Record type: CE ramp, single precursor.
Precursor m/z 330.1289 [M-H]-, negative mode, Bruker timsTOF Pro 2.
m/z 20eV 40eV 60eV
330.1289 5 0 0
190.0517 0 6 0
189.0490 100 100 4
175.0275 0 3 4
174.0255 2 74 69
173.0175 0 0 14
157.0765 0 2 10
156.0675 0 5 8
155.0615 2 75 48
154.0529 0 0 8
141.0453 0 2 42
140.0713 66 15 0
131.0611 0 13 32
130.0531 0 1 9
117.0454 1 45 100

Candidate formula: C17H21N3O2S. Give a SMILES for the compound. Cc1cc(-c2ncccc2NC(=O)NC2(CO)CCCC2)cs1.
